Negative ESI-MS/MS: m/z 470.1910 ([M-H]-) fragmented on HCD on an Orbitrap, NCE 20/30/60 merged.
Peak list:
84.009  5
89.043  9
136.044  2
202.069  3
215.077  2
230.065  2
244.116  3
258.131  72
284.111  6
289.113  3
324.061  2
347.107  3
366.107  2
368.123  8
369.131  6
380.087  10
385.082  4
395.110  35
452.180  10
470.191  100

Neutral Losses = H2O (water) to 452.180
Formula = C27H34ClNO2S
Groups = carboxylic acid, thioether, benzene ring, indole, aryl chloride
Smiles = CC(C)c1ccc2c(c1)c(SC(C)(C)C)c(CC(C)(C)C(=O)O)n2Cc1ccc(Cl)cc1
